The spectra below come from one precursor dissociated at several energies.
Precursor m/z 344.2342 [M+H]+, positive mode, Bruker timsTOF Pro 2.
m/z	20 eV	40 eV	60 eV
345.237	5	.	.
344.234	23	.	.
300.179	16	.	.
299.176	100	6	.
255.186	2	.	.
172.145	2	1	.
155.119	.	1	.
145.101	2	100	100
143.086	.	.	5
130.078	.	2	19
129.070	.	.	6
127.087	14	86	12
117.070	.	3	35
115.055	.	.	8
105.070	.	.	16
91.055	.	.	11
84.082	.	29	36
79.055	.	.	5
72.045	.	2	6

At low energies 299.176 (C18H23N2O2+) dominates the spectrum; 145.101 (C11H13+) does so at high energies.
Question: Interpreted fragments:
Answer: 299.176 C18H23N2O2+; 145.101 C11H13+; 130.078 C10H10+; 127.087 C6H11N2O+; 117.070 C9H9+; 105.070 C8H9+; 91.055 C7H7+; 84.082 C5H10N+
Question: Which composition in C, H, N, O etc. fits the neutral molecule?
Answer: C20H29N3O2
Question: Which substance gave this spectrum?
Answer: 3,3-dimethyl-1-{1-[2-(5,6,7,8-tetrahydronaphthalen-2-yl)acetyl]piperidin-3-yl}urea
Question: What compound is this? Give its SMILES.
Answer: CN(C)C(=O)NC1CCCN(C(=O)Cc2ccc3c(c2)CCCC3)C1
